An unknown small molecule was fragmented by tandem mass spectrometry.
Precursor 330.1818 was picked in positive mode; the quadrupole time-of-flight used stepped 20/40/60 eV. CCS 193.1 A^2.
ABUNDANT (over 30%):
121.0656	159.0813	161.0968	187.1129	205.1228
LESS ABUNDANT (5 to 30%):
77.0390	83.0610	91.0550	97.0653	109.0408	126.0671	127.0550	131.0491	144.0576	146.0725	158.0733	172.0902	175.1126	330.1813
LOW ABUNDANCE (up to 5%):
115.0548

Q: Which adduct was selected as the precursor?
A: [M+H]+
Q: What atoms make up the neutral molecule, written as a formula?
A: C18H23N3O3
Q: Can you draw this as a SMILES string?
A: COc1ccc(C(NC(=O)c2cn[nH]c2C)C2CCOCC2)cc1
